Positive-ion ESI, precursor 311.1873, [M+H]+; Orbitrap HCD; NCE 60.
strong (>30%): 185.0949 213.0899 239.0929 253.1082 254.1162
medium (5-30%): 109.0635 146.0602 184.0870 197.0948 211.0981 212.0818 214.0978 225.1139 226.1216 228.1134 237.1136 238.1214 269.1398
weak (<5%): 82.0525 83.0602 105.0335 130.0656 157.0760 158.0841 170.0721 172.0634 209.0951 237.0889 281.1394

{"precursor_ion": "C18H23N4O+", "neutral_losses": "C3H6 (propene) to 269.1398", "formula": "C18H22N4O", "smiles": "COc1ccccc1-c1c(C)nn2c(NC(C)C)cc(C)nc12"}
